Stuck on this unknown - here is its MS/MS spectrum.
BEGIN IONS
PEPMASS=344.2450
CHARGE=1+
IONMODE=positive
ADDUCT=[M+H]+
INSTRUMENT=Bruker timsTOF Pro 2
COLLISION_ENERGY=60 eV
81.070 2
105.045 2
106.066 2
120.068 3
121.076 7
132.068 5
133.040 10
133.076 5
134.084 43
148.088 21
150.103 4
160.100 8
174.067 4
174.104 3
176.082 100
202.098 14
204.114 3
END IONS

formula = C19H29N5O
groups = tertiary amine, aniline nitrogen, urea, pyridine, piperazine
smiles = CCN1CCN(c2cc(CNC(=O)NC3C=CCCC3)ccn2)CC1
